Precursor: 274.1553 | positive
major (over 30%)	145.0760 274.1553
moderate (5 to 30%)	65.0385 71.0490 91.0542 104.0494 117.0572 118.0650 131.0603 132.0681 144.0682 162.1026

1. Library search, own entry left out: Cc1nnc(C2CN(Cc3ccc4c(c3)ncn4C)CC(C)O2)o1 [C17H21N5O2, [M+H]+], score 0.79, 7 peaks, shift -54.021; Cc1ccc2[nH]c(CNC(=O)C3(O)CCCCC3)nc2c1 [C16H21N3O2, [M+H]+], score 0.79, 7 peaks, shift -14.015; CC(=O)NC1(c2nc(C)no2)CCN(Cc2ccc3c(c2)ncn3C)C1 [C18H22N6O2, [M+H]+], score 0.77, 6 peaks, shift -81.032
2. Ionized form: [M+H]+
3. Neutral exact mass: 273.1477
4. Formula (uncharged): C15H19N3O2
5. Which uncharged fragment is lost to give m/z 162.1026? C6H8O2
6. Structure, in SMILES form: O=C(CC1CCCO1)NCCc1c[nH]c2ncccc12
7. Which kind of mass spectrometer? Orbitrap ID-X, MSn scans merged into one pseudo-MS2
8. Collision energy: merged NCE 20/30/40/60
